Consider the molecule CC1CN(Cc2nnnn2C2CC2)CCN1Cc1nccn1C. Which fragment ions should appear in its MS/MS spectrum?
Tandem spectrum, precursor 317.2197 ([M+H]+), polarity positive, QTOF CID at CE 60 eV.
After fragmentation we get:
m/z 152.1187 (3.9) = C8H14N3+, 150.1034 (4.9) = C8H12N3+, 137.0962 (2.8) = C7H11N3+, 125.1083 (20.8) = C7H13N2+, 123.0923 (3.2) = C7H11N2+, 112.1000 (19.9) = C6H12N2+, 111.0927 (8.2) = C6H11N2+, 109.0772 (6.9) = C6H9N2+, 107.0614 (3.7) = C6H7N2+, 97.0768 (33.0) = C5H9N2+, 96.0817 (6.2) = C6H10N+, 95.0611 (100.0) = C5H7N2+, 94.0660 (2.2) = C6H8N+, 84.0811 (6.4) = C5H10N+, 83.0603 (11.7) = C4H7N2+, 82.0653 (5.8) = C5H8N+, 80.0503 (3.5) = C5H6N+, 70.0654 (6.1) = C4H8N+
Ion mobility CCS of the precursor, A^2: 172.7
